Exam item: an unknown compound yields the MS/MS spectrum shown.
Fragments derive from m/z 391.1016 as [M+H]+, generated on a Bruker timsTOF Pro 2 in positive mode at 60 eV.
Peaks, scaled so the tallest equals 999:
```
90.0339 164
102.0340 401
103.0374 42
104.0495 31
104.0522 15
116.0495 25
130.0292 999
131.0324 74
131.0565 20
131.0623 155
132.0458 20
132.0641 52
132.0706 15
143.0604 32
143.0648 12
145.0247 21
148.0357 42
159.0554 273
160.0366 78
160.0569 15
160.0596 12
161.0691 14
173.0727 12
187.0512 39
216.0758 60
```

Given [M+H]+, one obtains M = 391.1016 - 1.0073 = 390.0943 Da.
The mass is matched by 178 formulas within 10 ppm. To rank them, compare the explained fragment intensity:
C18H13F3N4O3 +0.9 ppm, 100%
C13H11FN10O4 -1.4 ppm, 100%
C12H15FN6O8 +2.0 ppm, 100%
NOTE: C18H13F3N4O3 and C13H11FN10O4 tie on coverage -> reporting C18H13F3N4O3 (+0.9 ppm, RDBE 13)
Key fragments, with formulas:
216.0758 C11H10N3O2+, loss of C7H4F3NO
160.0366 C7H5F3N+, loss of C11H9N3O3
159.0554 C9H7N2O+, loss of C9H7F3N2O2
148.0357 C6H5F3N+, loss of C12H9N3O3
130.0292 C8H4NO+, loss of C10H10F3N3O2
Substructures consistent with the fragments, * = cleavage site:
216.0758 *CNC(=O)c1nn(C)c(=O)c2ccccc12
159.0554 *c1nn(C)c(=O)c2ccccc12
148.0357 *Nc1ccc(F)c(F)c1F
Taken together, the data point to Cn1nc(C(=O)NCC(=O)Nc2ccc(F)c(F)c2F)c2ccccc2c1=O (C18H13F3N4O3).
